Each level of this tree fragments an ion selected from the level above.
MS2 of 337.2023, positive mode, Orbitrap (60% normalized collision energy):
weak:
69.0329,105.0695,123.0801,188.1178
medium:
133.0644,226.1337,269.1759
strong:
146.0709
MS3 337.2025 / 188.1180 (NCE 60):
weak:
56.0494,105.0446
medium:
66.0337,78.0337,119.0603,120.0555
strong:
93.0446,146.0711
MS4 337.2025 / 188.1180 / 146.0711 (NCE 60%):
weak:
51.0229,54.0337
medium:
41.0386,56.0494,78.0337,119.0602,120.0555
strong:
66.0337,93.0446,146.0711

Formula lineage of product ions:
C20H25N4O+, minus C9H11NO gives C11H14N3+, minus C3H6 gives C8H8N3+
Identify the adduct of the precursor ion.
[M+H]+
Suggest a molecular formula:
C20H24N4O
Identify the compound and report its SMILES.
Cc1cc(C)cc(C(=O)NCCc2nc3cccnc3n2C(C)C)c1
Identity:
3,5-DIMETHYL-N-{2-[3-(PROPAN-2-YL)-3H-IMIDAZO[4,5-B]PYRIDIN-2-YL]ETHYL}BENZAMIDE
